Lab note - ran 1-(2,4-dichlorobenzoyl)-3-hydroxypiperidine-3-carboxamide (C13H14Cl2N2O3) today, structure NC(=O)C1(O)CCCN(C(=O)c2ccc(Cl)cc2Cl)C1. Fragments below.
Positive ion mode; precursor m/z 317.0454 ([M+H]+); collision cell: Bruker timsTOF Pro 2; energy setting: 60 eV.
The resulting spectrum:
74.0160 63 C6H2+
108.9845 452 C6H2Cl+
144.9613 999 C6H3Cl2+
CCS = 165.8
